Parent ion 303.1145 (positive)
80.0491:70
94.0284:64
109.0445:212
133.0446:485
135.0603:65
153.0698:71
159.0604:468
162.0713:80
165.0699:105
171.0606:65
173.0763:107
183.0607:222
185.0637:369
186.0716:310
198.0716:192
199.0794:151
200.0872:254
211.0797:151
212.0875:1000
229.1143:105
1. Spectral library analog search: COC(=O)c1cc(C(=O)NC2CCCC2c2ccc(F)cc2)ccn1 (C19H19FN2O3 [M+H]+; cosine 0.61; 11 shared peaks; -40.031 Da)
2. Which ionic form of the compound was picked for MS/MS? [M+H]+
3. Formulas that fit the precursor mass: C9H15FN8OS (-0.4 ppm), C8H17ClF2N6O2 (+0.9 ppm), C16H15FN2O3 (+1.8 ppm), C14H20FO4P (-3.6 ppm); 24 CHNOPSFCl formulas within 5 ppm
4. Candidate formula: C16H15FN2O3
5. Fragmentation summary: 229.1143 C14H14FN2+; 162.0713 C10H9FN+; 133.0446 C9H6F+; 109.0445 C7H6F+; 80.0491 C5H6N+
6. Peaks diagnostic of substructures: 109.0445 = fluorobenzyl
7. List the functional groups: carboxylic acid, amide, benzene ring, pyridine, aryl fluoride
8. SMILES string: O=C(NCCCc1cccc(F)c1)c1ccnc(C(=O)O)c1
9. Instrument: Orbitrap ID-X
10. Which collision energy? NCE 60%
